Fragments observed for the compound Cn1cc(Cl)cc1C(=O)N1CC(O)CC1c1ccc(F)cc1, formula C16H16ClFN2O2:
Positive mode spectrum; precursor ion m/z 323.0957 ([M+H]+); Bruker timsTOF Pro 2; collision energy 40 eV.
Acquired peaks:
87.000|5
114.011|12
123.058|2
142.006|100
146.051|2
147.062|6
CCS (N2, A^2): 172.2
